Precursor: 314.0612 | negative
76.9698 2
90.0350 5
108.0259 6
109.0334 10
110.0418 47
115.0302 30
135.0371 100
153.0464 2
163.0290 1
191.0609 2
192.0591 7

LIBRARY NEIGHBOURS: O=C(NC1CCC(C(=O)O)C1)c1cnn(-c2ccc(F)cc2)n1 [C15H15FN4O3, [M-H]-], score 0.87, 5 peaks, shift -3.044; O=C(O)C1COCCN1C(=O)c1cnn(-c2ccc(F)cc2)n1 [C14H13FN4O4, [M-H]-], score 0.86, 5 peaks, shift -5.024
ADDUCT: [M-H]-
CANDIDATE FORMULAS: C12H14FN3O4S (-1.4 ppm), C13H18NO4PS (-3.0 ppm), C11H13N3O8 (-5.7 ppm), C9H16Cl2FN5O2 (+6.2 ppm), C8H16ClFN5O3P (+6.8 ppm); 63 CHNOPSFCl formulas within 10 ppm
FORMULA: C12H14FN3O4S
FRAGMENTS: 135.0371 C7H4FN2-; 110.0418 C6H5FN-; 108.0259 C6H3FN-; 90.0350 C6H4N-
SMILES: CS(=O)(=O)Nc1ccc(F)cc1C(=O)NC1CNC(=O)C1
INSTRUMENT: Bruker timsTOF Pro 2
COLLISION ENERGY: 60 eV
CCS: 166.8
